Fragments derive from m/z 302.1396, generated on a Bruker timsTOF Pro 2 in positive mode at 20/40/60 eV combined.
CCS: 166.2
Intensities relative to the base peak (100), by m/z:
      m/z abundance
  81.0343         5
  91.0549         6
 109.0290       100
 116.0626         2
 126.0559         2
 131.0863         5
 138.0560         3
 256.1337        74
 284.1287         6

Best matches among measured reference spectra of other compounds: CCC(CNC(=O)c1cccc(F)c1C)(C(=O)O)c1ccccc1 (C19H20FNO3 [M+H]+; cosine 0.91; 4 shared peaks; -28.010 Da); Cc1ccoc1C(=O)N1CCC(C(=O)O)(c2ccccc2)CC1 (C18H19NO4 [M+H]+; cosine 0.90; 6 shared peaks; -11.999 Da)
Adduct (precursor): [M+H]+
Which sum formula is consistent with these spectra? C17H19NO4
Assigned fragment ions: 284.1287 C17H18NO3+; 256.1337 C16H18NO2+; 131.0863 C10H11+; 109.0290 C6H5O2+; 91.0549 C7H7+
Common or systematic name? 2-{[(5-methylfuran-3-yl)formamido]methyl}-2-phenylbutanoic acid
Deduced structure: c1c(C(=O)NCC(CC)(C(=O)O)c2ccccc2)coc1C
